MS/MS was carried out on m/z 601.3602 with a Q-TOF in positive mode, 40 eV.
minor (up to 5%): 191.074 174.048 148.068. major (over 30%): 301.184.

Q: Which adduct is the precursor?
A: [2M+H]+
Q: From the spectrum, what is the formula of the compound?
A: C14H22F2N4O
Q: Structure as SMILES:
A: CC1(C)CCC(NC(=O)Nc2cnn(CC(F)F)c2)CC1
